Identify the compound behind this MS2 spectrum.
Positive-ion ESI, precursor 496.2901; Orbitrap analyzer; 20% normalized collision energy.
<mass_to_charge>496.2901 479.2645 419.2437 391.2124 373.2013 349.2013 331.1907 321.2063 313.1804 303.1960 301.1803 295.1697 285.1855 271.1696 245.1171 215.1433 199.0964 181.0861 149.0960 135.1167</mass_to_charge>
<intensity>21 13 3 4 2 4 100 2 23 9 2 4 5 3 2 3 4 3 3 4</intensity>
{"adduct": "[M+NH4]+", "formula": "C26H38O8", "smiles": "CC(=O)OC1C(OC(=O)C(C)C)C2(C)OC3(CCC2(C)C2CCCC4(CO4)C12C)COC(=O)C3"}
